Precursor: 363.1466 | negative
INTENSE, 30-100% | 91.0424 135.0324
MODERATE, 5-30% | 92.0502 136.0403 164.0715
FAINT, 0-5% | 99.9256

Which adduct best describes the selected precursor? [M-H]-
Neutral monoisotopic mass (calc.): 364.1535
Which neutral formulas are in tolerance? C20H20N4O3 (+0.9 ppm), C10H26F2N6O2S2 (+3.3 ppm), C14H21N8O2P (+3.8 ppm), C10H21FN10O2S (-4.1 ppm), C10H26FN4O7P (+4.3 ppm); 42 CHNOPSFCl formulas within 5 ppm
Neutral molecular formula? C20H20N4O3
MS2 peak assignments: 164.0715 C9H10NO2-; 136.0403 C7H6NO2-; 135.0324 C7H5NO2-; 92.0502 C6H6N-; 91.0424 C6H5N-
Translate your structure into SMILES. CCOC(=O)c1ccc(NC(=O)NCc2ccc(-n3cccn3)cc2)cc1
Which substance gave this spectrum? Ethyl 4-((4-pyrazol-1-ylphenyl)methylcarbamoylamino)benzoate
Instrument: Orbitrap ID-X
CE: NCE 60%
